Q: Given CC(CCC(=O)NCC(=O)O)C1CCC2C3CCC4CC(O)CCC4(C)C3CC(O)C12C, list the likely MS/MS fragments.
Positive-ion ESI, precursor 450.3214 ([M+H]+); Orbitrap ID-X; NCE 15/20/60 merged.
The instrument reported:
76.0390 50 (C2H6NO2+); 81.0697 44 (C6H9+); 93.0697 36 (C7H9+); 95.0854 39 (C7H11+); 105.0698 33 (C8H9+); 107.0853 48 (C8H11+); 109.1010 29 (C8H13+); 119.0854 36 (C9H11+); 121.1011 31 (C9H13+); 133.1011 38 (C10H13+); 135.1167 24 (C10H15+); 145.1011 28 (C11H13+); 147.1168 31 (C11H15+); 159.1169 26 (C12H15+); 339.2679 26 (C24H35O+); 414.3005 100 (C26H40NO3+)
